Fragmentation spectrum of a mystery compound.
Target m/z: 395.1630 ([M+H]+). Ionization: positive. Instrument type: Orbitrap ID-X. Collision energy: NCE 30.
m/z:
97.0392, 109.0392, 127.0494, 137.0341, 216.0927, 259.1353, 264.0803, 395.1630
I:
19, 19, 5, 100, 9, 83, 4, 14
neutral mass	394.1554
precursor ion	C20H20FN6O2+
fragments	259.1353 C14H16FN4+, 216.0927 C12H11FN3+, 137.0341 C6H5N2O2+, 109.0392 C5H5N2O+, 97.0392 C4H5N2O+
formula	C20H19FN6O2
rdbe	14
groups	amide; aniline nitrogen; benzene ring; piperazine; pyrimidine; aryl fluoride
smiles	c1(=O)cccnn1CC(=O)N1CCN(c2ncnc(-c3ccccc3)c2F)CC1
